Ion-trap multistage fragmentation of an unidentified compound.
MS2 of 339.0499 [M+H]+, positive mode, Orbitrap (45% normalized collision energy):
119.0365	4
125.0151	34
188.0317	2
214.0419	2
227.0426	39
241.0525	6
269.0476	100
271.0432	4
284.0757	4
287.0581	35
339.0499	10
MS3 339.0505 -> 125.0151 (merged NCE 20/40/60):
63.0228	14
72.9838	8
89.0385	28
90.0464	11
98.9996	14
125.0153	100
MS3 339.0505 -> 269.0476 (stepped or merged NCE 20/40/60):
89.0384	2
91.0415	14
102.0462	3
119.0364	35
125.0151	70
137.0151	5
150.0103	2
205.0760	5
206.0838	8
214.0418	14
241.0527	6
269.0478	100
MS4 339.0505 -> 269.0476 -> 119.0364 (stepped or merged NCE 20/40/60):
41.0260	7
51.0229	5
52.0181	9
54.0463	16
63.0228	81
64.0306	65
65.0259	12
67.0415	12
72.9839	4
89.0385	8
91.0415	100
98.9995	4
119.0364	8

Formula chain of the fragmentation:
C16H11ClF3N2O+ -(C9H5F3N2O)-> C7H6Cl+
C16H11ClF3N2O+ -(CHF3)-> C15H10ClN2O+
Predicted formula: C16H10ClF3N2O. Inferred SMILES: FC(F)(F)C(=O)c1nc(Cc2ccc(Cl)cc2)n2ccccc12. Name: 1-[3-(4-chlorobenzyl)imidazo[1,5-a]pyridin-1-yl]-2,2,2-trifluoroethanone.
